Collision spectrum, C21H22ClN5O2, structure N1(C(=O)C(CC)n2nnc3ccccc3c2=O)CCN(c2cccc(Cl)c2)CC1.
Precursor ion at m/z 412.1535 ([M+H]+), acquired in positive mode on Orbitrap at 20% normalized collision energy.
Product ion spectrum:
{"MZ": [223.0633, 160.0756, 162.0912, 197.0840, 384.1469, 256.0522, 299.0943, 195.0683, 265.1102, 105.0333, 58.0651, 298.1106], "height": [100, 86, 67, 45, 36, 35, 33, 31, 28, 22, 18, 10], "annotation": ["C11H12ClN2O+", "", "", "C10H14ClN2+", "", "", "", "C10H12ClN2+", "C14H18ClN2O+", "", "C3H8N+", ""]}
